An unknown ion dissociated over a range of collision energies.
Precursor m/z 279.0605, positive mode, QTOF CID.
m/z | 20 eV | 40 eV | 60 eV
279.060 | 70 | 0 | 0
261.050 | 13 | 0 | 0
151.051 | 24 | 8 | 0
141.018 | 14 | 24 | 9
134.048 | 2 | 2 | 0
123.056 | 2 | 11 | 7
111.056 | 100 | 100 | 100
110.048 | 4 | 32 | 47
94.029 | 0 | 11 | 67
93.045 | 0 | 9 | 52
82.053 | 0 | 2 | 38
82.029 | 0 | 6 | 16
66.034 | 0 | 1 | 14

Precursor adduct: [M+H]+. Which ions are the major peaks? 261.050 C13H10FN2OS+; 151.051 C7H7N2O2+; 141.018 C7H6FS+; 111.056 C5H7N2O+; 110.048 C5H6N2O+; 94.029 C5H4NO+; 93.045 C5H5N2+; 82.053 C4H6N2+. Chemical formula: C13H11FN2O2S. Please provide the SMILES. O=C(CSc1ccc(F)cc1)Nc1ncccc1O.
